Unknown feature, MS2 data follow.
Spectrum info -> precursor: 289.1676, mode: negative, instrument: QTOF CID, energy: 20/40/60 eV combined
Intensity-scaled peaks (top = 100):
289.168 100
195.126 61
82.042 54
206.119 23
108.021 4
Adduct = [M-H]-
Formula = C15H22N4O2
Smiles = CC(C)CC(NC(=O)C1CC=CC1)C(=O)Nc1cc[nH]n1
